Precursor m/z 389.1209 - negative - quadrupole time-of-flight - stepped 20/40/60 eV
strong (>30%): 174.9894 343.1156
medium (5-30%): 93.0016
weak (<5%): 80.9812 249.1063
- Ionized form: [M+HCOO]-
- Proposed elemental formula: C15H24N2O3S2
- Neutral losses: CH2O2 (formic acid from the adduct) to 343.1156
- Assigned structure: CCS(=O)(=O)c1ccc(CNC(=O)N2CCCCCC2C)s1
- Assigned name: N-{[5-(ethanesulfonyl)thiophen-2-yl]methyl}-2-methylazepane-1-carboxamide
